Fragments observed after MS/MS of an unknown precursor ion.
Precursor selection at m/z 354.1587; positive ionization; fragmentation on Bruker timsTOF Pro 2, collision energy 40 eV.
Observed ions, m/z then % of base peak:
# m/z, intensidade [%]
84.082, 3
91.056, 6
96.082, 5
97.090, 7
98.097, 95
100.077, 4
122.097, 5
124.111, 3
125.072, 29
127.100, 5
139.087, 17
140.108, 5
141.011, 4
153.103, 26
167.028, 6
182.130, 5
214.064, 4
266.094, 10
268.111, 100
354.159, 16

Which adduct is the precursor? [M+H]+
Give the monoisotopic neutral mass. 353.1506
Which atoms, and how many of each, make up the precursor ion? C17H25ClN3O3+
Propose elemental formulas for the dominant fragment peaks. 268.111 C14H19ClNO2+; 266.094 C14H17ClNO2+; 167.028 C9H8ClO+; 153.103 C8H13N2O+; 139.087 C7H11N2O+; 125.072 C6H9N2O+; 98.097 C6H12N+; 97.090 C6H11N+
Which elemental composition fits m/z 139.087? C7H11N2O+
Neutral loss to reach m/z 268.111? C3H6N2O
Candidate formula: C17H24ClN3O3
Unsaturation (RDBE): 7
Which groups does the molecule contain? alcohol, tertiary amine, urea, benzene ring, piperidine, aryl chloride
Structure, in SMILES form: O=C1NCCN1C1CCN(CC(O)COc2ccc(Cl)cc2)CC1
State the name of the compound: 1-{1-[3-(4-chlorophenoxy)-2-hydroxypropyl]piperidin-4-yl}imidazolidin-2-one
